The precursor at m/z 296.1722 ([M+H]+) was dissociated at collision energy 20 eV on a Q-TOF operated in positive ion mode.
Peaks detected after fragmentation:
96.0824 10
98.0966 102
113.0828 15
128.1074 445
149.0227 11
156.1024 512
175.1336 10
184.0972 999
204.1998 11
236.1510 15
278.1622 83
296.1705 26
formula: C13H21N5O3
name: N-(1,5-dimethyl-1H-1,2,4-triazol-3-yl)-2-(3-methoxy-2-oxoazepan-1-yl)acetamide
smiles: COC1CCCCN(CC(=O)Nc2nc(C)n(C)n2)C1=O
